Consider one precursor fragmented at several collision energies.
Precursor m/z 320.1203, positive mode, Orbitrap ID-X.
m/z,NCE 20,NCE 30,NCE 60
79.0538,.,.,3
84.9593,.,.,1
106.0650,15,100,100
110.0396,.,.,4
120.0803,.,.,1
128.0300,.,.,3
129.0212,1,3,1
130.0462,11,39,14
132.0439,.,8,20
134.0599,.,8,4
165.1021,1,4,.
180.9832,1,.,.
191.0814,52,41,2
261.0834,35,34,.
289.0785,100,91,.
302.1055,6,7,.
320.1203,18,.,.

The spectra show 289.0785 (C15H11F2N2O2+) as the strongest signal at low energy, with 106.0650 (C7H8N+) taking its place at high energy.
adduct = [M+H]+
fragments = 289.0785 C15H11F2N2O2+; 261.0834 C14H11F2N2O+; 191.0814 C10H11N2O2+; 132.0439 C8H6NO+; 130.0462 C6H6F2N+; 106.0650 C7H8N+
formula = C16H15F2N3O2
smiles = c1(F)cccc(F)c1NC(=O)Nc1ccc(CC(=O)NC)cc1
